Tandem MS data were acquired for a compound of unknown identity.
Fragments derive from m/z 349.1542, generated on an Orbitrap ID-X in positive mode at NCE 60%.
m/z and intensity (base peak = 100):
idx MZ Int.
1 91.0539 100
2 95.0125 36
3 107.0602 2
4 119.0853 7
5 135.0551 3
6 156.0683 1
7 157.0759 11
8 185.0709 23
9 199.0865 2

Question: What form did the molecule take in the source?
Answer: [M+H]+
Question: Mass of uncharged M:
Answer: 348.1474
Question: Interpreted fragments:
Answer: 185.0709 C11H9N2O+, 95.0125 C5H3O2+, 91.0539 C7H7+
Question: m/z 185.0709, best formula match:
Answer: C11H9N2O+
Question: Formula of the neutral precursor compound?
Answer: C21H20N2O3
Question: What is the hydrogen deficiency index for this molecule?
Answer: 13
Question: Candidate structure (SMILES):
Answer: c1ccc(C(CC)C(=O)Nc2ccccc2NC(=O)c2ccco2)cc1
